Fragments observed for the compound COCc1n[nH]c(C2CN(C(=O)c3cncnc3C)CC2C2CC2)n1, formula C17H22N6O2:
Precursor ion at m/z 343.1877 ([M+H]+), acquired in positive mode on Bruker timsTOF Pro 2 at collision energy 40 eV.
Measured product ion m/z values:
high at m/z 121.040.
mid at m/z 93.045 257.140.
low at m/z 162.104 163.123 223.157 108.081 221.140.
